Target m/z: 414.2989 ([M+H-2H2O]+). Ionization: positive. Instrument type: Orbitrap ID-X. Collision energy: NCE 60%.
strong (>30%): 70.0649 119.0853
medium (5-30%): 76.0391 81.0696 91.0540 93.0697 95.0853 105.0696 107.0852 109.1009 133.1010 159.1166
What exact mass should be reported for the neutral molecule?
449.3141
Which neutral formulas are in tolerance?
C26H43NO5 (-3.1 ppm), C20H41F2N7S (+3.4 ppm), C27H41F2NO2 (+4.9 ppm); 15 CHNOPSFCl formulas within 5 ppm
Candidate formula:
C26H43NO5
Which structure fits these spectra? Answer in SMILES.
CC(CCC(=O)NCC(=O)O)C1CCC2C3C(O)CC4CC(O)CCC4(C)C3CCC12C
